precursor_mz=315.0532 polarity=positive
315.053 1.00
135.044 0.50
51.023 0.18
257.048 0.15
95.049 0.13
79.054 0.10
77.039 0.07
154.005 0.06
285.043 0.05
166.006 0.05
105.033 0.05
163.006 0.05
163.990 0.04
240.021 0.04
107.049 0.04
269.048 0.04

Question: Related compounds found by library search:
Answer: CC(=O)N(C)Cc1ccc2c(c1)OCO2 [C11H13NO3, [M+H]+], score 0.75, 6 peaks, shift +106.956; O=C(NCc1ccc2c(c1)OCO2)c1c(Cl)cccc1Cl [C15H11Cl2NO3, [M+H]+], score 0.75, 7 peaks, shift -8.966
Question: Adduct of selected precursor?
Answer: [M+H]+
Question: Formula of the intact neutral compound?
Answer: C16H11ClN2O3
Question: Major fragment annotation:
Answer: 257.048 C14H10ClN2O+; 135.044 C8H7O2+; 95.049 C6H7O+
Question: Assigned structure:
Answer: O=c1[nH]c(Cc2cccc3c2OCO3)nc2cc(Cl)ccc12
Question: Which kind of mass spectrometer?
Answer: Orbitrap ID-X, MSn scans merged into one pseudo-MS2
Question: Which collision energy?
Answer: NCE 20/40/45/60 merged
